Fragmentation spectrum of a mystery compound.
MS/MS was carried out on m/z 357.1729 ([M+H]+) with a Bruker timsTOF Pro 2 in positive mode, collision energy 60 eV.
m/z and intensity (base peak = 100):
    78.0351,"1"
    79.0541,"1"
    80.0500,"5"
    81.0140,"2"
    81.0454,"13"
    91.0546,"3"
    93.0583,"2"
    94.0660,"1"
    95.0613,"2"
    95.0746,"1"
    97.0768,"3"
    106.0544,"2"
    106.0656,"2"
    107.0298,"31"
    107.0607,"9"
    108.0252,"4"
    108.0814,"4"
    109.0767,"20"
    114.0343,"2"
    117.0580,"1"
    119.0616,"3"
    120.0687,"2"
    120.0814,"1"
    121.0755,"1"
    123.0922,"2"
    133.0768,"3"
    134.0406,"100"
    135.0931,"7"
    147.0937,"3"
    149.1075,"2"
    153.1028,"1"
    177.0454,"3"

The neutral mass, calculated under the [M+H]+ assumption, is 357.1729 - 1.0073 = 356.1656 Da.
63 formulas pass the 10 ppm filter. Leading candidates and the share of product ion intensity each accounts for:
C12H21FN10S +0.2 ppm, 99%
C16H22F2N4O3 -1.0 ppm, 99%
C19H21FN4O2 +2.2 ppm, 100%
C14H22ClFN8 +4.6 ppm, 99%
C12H18F2N10O +6.5 ppm, 100%
Both C19H21FN4O2 and C12H18F2N10O account for the product ions equally. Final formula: C19H21FN4O2 (+2.2 ppm, RDBE 11).
Formulas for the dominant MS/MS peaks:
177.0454 C9H6FN2O+, loss of C10H16N2O
134.0406 C8H5FN+, loss of C11H17N3O2
107.0607 C6H7N2+, loss of C13H15FN2O2
107.0298 C7H4F+, loss of C12H18N4O2
80.0500 C5H6N+, loss of C14H16FN3O2
Likely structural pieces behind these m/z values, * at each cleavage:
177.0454 *C(=O)NCc1ccc(C#N)c(F)c1
134.0406 *Cc1ccc(C#N)c(F)c1
107.0607 *C(*)c1cnn(CC)c1
107.0298 *Cc1ccc(*)c(F)c1
Formula C19H21FN4O2 - structure C1(C(=O)NCc2ccc(C#N)c(F)c2)CCCOC1c1cnn(CC)c1.
